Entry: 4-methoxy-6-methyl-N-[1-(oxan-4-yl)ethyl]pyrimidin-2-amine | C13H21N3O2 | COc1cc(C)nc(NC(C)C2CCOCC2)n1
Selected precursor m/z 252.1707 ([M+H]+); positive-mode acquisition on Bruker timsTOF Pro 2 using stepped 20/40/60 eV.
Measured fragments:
strong (>30%): 140.082 [C6H10N3O+] 252.171 [C13H22N3O2+]
medium (5-30%): 84.044 95.086 [C7H11+] 113.097 [C7H13O+] 123.056 [C6H7N2O+]
weak (<5%): 67.029 67.054 [C5H7+] 69.070 [C5H9+] 83.024 83.086 [C6H11+] 108.056 [C5H6N3+]
CCS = 157.4
